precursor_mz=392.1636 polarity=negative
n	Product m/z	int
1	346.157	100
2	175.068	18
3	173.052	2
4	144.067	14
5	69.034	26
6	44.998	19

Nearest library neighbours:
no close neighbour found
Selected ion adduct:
[M+HCOO]-
Which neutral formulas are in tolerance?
C11H22FN9OS (+0.6 ppm), C18H22FN3O3 (+2.5 ppm), C10H21N9O5 (-3.4 ppm), C12H24F3N3O5 (-4.1 ppm), C9H27FN7O2PS (-4.2 ppm); 27 CHNOPSFCl formulas within 5 ppm
Formula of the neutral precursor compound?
C18H22FN3O3
Q: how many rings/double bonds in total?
9
What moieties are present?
amide; alcohol; benzene ring; pyrazole; aryl fluoride
Structure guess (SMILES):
Cc1c(C(C)NC(=O)C2(O)CCOCC2)cnn1-c1ccc(F)cc1
Instrument:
Orbitrap ID-X
Energy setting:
stepped or merged NCE 15/20/60
